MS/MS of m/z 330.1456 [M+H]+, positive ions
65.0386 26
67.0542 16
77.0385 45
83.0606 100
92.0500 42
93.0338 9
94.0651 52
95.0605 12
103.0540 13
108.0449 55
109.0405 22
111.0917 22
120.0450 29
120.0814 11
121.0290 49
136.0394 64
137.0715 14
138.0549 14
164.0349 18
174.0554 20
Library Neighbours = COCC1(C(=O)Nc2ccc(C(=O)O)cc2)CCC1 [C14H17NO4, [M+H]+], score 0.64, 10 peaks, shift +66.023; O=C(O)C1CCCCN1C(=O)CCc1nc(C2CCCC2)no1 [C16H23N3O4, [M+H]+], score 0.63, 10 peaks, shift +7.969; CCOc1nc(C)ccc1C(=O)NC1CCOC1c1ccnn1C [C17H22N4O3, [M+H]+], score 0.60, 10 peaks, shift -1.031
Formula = C17H19N3O4
Fragments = 136.0394 C7H6NO2+, 121.0290 C7H5O2+, 108.0449 C6H6NO+, 94.0651 C6H8N+, 83.0606 C4H7N2+
Diagnostic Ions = 77.0385 = phenyl
Rdbe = 10
Smiles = O=C(CCc1nc(C2CCCC2)no1)Nc1ccc(C(=O)O)cc1
Instrument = Bruker timsTOF Pro 2
Collision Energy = 60 eV
Ccs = 185.8
